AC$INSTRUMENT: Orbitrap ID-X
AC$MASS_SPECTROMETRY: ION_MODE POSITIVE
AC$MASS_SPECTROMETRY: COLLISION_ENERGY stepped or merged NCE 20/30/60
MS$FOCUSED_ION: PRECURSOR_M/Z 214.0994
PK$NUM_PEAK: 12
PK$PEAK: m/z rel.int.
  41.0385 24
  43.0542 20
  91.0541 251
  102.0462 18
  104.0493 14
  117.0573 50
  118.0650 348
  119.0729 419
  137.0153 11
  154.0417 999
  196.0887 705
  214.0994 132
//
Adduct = [M+H]+
Formula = C11H16ClNO
Class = Benzene and substituted derivatives / Halobenzenes
Smiles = CC(C)NCC(O)c1ccccc1Cl
Name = Clorprenaline
